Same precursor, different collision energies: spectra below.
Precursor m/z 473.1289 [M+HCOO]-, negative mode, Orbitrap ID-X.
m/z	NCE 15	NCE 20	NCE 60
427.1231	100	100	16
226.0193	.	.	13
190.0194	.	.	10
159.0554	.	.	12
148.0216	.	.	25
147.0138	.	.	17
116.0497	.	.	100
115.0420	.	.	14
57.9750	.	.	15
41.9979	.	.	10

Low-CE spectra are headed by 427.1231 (C24H19N4O2S-); high-CE spectra are headed by 116.0497 (C8H6N-).
- Identify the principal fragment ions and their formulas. 427.1231 C24H19N4O2S-, 148.0216 C8H6NS-, 147.0138 C8H5NS-, 116.0497 C8H6N-, 115.0420 C8H5N-, 41.9979 CNO-
- What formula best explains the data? C24H20N4O2S
- Substance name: N-[(6-ETHYL-5-OXO-5,6-DIHYDROPYRIDO[2,3-B][1,5]BENZOTHIAZEPIN-9-YL)METHYL]-1H-INDOLE-4-CARBOXAMIDE
- Canonical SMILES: O=C(NCc1ccc2c(c1)Sc1ncccc1C(=O)N2CC)c1cccc2[nH]ccc12
